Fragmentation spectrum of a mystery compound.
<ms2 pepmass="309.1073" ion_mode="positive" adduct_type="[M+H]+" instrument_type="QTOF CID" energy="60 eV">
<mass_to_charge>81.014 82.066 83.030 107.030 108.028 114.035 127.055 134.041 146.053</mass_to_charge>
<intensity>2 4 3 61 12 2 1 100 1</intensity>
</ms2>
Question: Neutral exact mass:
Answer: 308.0995
Question: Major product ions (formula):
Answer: 134.041 C8H5FN+, 107.030 C7H4F+, 82.066 C5H8N+
Question: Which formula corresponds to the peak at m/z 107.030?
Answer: C7H4F+
Question: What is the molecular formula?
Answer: C15H17FN2O2S
Question: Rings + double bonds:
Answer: 8
Question: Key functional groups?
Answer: tertiary amine, nitrile, benzene ring, aryl fluoride
Question: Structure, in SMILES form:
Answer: N#Cc1cc(F)ccc1CN(C1CC1)C1CCS(=O)(=O)C1
